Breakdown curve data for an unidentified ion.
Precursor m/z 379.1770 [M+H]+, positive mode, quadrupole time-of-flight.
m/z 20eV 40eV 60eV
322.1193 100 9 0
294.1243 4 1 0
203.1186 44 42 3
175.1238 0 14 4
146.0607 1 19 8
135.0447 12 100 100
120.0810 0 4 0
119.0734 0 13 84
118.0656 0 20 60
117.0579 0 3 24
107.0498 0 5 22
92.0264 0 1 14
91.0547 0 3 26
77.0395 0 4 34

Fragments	322.1193 C18H16N3O3+; 203.1186 C12H15N2O+; 175.1238 C11H15N2+; 146.0607 C9H8NO+; 119.0734 C8H9N+; 118.0656 C8H8N+; 117.0579 C8H7N+; 107.0498 C7H7O+
Formula	C21H22N4O3
Smiles	COc1ccc(-c2nc(CNc3cc(C(=O)NC4CC4)ccc3C)no2)cc1
